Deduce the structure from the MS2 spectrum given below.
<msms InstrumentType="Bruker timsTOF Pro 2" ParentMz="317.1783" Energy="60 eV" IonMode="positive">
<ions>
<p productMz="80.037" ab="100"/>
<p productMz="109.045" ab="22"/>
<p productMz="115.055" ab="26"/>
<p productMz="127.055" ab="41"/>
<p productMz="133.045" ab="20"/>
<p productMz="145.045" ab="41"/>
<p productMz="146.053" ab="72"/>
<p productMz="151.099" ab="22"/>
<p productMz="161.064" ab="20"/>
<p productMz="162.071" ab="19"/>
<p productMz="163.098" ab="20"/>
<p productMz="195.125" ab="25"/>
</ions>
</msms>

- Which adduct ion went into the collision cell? [M+H]+
- Fragment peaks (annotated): 146.053 C10H7F+; 145.045 C10H6F+; 127.055 C10H7+
- Which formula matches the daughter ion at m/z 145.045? C10H6F+
- Informative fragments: 109.045 = fluorobenzyl
- What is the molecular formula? C17H21FN4O
- Index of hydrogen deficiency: 9
- What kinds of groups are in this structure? alcohol, aniline nitrogen, benzene ring, pyrrolidine, aryl fluoride
- Any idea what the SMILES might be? CCc1nnc(N2CC(O)CC2c2ccc(F)cc2)nc1CC
